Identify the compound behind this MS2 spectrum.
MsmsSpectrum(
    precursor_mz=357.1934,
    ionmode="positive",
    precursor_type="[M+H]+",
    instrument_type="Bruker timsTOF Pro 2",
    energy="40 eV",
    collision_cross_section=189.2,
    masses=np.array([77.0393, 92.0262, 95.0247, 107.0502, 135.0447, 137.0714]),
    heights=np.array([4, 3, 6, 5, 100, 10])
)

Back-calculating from [M+H]+, 357.1934 - 1.0073 yields a neutral mass of 356.1861 Da.
We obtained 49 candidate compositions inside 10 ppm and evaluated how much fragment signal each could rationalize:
C16H25FN4O4 +0.4 ppm, 100%
C17H29N2O4P -1.0 ppm, 100%
C18H29ClN2O3 -1.5 ppm, 100%
C12H24N10OS +1.7 ppm, 100%
C19H24N4O3 +3.6 ppm, 100%
Coverage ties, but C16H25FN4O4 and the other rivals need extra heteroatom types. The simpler C19H24N4O3 is right (+3.6 ppm; RDBE 10).
The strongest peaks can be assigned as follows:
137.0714 C7H9N2O+, loss of C12H16N2O2
135.0447 C8H7O2+, loss of C11H18N4O; methylenedioxybenzyl or methoxybenzoyl
107.0502 C7H7O+, loss of C12H18N4O2
95.0247 C4H3N2O+, loss of C15H22N2O2
77.0393 C6H5+, loss of C13H20N4O3; phenyl
Substructure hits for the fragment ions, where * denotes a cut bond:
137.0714 *C(=O)c1cn(C(C)C)cn1
135.0447 *C(=O)c1ccc(OC)cc1
107.0502 *c1ccc(OC)cc1
95.0247 *C(=O)c1cn(*)cn1
The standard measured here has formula C19H24N4O3 and structure COc1ccc(C(=O)N2CCN(C(=O)c3cn(C(C)C)cn3)CC2)cc1.
